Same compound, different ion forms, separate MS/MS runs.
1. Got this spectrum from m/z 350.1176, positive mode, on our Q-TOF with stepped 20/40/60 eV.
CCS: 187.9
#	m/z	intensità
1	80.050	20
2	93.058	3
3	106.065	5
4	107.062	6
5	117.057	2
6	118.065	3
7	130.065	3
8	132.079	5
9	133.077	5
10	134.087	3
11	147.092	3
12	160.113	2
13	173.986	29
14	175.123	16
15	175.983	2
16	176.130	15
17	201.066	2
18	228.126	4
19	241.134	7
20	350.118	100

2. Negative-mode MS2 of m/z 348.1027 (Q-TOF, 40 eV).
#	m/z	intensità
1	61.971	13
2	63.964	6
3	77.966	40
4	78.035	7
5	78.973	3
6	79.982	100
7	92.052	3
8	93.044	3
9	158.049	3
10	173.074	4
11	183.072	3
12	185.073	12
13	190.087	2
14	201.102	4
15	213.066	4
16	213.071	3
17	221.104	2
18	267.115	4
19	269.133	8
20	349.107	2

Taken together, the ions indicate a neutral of 349.1103 from 350.1176 as [M+H]+; 349.1100 from 348.1027 as [M-H]-.
Question: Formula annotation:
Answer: C16H19N3O4S
Question: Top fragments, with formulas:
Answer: from the [M+H]+ precursor, 241.134 C15H17N2O+, 175.123 C11H15N2+, 173.986 C5H4NO4S+, 107.062 C6H7N2+, 80.050 C5H6N+
Question: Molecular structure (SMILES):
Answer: NS(=O)(=O)c1cc(C(=O)N2CCCCCC2c2ccncc2)co1
Question: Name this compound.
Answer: 4-[2-(pyridin-4-yl)azepane-1-carbonyl]furan-2-sulfonamide
